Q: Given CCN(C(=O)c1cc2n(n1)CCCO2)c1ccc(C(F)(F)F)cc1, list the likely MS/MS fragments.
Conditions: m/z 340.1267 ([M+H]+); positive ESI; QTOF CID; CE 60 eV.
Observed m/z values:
151.0509 999
95.0250 117
93.0457 69
123.0195 30
68.0142 28
123.0558 26
111.0198 22
